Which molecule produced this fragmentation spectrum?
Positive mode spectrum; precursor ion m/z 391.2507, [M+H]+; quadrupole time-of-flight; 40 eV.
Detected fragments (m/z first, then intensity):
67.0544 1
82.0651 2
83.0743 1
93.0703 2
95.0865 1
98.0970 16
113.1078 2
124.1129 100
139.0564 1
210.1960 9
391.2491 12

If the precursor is [M+H]+, then M = 391.2507 - 1.0073 = 390.2434 Da.
Taking C21H31FN4O2 from the 40 candidates at 10 ppm (+0.8 ppm error, RDBE 8).
Main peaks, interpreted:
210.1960 C12H24N3+, loss of C9H8FNO2
124.1129 C8H14N+, loss of C13H18FN3O2
98.0970 C6H12N+, loss of C15H20FN3O2
Name: N-[(3-fluoro-4-methoxyphenyl)methyl]-4-{8-methyl-8-azabicyclo[3.2.1]octan-3-yl}piperazine-1-carboxamide; Formula: C21H31FN4O2; SMILES: O=C(NCc1ccc(OC)c(F)c1)N1CCN(C2CC3CCC(C2)N3C)CC1
